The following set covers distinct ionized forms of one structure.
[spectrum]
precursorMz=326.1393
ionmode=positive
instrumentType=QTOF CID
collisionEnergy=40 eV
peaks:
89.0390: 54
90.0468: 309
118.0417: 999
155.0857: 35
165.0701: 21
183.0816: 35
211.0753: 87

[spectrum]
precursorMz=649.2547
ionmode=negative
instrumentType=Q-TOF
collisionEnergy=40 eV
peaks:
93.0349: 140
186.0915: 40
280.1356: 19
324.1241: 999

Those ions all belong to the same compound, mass 325.1320 from 326.1393 as [M+H]+, 325.1310 from 649.2547 as [2M-H]-.
FORMULA: C19H19NO4
FRAGMENTS: from the [M+H]+ precursor, 211.0753 C14H11O2+, 183.0816 C13H11O+, 118.0417 C8H6O+, 90.0468 C7H6+, 89.0390 C7H5+
SMILES: O=C(O)C1CCCN1C(=O)c1ccc(COc2ccccc2)cc1
